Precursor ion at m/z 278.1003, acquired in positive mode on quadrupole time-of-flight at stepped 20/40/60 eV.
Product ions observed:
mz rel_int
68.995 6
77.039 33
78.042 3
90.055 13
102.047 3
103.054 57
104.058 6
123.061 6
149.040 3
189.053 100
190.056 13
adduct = [M+H]+
neutral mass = 277.0926
fragments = 189.053 C9H8F3O+, 103.054 C8H7+, 90.055 C3H8NO2+, 77.039 C6H5+, 68.995 CF3+
diagnostic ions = 77.039 = phenyl
formula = C12H14F3NO3
groups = amide, methoxy, benzene ring, trifluoromethyl
smiles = COCC(=O)NC(C)c1ccc(OC(F)(F)F)cc1
